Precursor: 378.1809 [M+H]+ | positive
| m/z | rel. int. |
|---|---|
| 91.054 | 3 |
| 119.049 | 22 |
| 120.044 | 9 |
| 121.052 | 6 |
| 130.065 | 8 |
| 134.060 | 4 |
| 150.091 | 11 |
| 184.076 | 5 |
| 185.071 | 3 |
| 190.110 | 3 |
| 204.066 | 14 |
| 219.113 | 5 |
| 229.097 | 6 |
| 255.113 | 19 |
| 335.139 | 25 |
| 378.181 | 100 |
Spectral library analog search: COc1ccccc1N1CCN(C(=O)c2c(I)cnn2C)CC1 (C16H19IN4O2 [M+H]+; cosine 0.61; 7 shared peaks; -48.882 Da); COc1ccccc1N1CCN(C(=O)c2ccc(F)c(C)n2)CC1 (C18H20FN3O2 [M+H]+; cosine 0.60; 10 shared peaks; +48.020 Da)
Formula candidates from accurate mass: C22H23N3O3 (-0.8 ppm), C13H29ClFN3O6 (+1.9 ppm), C17H32ClN3S2 (+2.7 ppm); 33 CHNOPSFCl formulas within 5 ppm
What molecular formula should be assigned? C22H23N3O3
What's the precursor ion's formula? C22H24N3O3+
Determine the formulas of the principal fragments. 335.139 C20H19N2O3+; 255.113 C15H15N2O2+; 229.097 C13H13N2O2+; 150.091 C9H12NO+; 130.065 C9H8N+; 121.052 C7H7NO+; 120.044 C7H6NO+; 119.049 C8H7O+
Compound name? 1-(2-methoxyphenyl)-4-{[5-(4-methylphenyl)-3-isoxazolyl]carbonyl}piperazine
What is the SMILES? c1(C)ccc(-c2cc(C(=O)N3CCN(c4ccccc4OC)CC3)no2)cc1
MS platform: Orbitrap ID-X
Collision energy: stepped or merged NCE 20/45/60
